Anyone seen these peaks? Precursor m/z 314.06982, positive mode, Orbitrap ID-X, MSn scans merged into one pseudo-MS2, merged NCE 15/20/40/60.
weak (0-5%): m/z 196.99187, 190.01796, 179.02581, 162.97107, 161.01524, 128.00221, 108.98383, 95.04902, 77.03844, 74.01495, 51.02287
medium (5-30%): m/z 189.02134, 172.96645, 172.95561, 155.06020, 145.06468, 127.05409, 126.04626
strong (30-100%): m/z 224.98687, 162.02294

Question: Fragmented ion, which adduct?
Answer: [M+H]+
Question: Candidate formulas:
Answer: C10H17Cl2F4NO (+0.7 ppm), C12H13FN3O4P (-0.7 ppm), C16H12ClN3O2 (+2.4 ppm), C14H17ClNO3P (-2.9 ppm), C15H17Cl2NO2 (-3.5 ppm); 31 CHNOPSFCl formulas within 5 ppm
Question: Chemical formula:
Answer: C15H17Cl2NO2
Question: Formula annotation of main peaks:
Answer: 224.98687 C11H7Cl2O+, 162.02294 C10H7Cl+, 161.01524 C10H6Cl+, 77.03844 C6H5+
Question: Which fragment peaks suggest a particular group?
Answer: 77.03844 = phenyl
Question: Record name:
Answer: 2-({[5-(2,4-dichlorophenyl)furan-2-yl]methyl}amino)-2-methylpropan-1-ol
Question: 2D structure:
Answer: CC(C)(CO)NCc1ccc(-c2ccc(Cl)cc2Cl)o1
